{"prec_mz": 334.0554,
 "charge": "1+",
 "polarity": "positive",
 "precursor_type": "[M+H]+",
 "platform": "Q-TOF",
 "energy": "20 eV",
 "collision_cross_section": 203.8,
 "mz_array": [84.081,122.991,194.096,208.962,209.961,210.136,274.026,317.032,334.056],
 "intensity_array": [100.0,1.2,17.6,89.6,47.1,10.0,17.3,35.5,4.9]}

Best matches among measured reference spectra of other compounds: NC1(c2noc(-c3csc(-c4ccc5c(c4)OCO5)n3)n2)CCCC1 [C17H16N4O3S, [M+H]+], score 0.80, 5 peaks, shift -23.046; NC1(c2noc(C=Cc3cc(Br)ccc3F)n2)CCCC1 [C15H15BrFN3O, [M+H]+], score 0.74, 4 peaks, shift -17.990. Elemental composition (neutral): C15H16BrN3O. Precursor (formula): C15H17BrN3O+. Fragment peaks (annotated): 317.032 C15H14BrN2O+; 84.081 C5H10N+. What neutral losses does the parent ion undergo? H3N (ammonia) to 317.032. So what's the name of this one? 1-{5-[2-(3-bromophenyl)ethenyl]-1,2,4-oxadiazol-3-yl}cyclopentan-1-amine. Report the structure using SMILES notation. NC1(c2noc(C=Cc3cccc(Br)c3)n2)CCCC1.
